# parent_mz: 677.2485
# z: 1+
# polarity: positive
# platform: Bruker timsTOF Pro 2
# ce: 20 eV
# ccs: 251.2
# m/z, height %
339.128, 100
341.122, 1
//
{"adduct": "[2M+H]+", "formula": "C18H18N4OS", "fragments": "339.128 C18H19N4OS+"}
